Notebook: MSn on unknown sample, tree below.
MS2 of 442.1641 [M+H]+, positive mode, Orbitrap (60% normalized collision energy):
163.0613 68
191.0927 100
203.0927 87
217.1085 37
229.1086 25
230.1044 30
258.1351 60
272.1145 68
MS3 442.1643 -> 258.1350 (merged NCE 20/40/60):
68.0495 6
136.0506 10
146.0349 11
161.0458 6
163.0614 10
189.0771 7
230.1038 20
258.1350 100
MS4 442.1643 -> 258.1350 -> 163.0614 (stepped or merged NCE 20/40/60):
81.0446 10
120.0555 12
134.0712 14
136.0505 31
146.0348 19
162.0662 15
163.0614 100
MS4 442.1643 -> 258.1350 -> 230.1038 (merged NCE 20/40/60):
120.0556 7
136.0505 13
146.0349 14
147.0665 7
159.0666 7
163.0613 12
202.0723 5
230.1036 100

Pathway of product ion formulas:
C22H25ClN5O3+ -(C9H9ClO2)-> C13H16N5O+ -(C2H4)-> C11H12N5O+
Q: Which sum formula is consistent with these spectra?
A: C22H24ClN5O3
Q: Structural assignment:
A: CCn1c(=O)c(N2CCN(C(=O)COc3ccc(Cl)cc3C)CC2)nc2ccncc21
Q: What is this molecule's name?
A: 2-{4-[2-(4-CHLORO-2-METHYLPHENOXY)ACETYL]PIPERAZIN-1-YL}-4-ETHYL-3H,4H-PYRIDO[3,4-B]PYRAZIN-3-ONE
